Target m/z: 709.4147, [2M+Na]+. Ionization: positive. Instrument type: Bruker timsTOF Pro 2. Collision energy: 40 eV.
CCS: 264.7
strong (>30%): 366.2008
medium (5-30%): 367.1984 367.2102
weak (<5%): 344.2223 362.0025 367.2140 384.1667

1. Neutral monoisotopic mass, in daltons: 343.2121
2. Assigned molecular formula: C17H25N7O
